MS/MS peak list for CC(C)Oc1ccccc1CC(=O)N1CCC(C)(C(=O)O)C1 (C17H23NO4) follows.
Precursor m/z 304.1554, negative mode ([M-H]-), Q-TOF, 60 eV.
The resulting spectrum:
- MAJOR [30-100%]: 128.0710, 107.0500, 106.0422
- MINOR [0-5%]: 132.0429
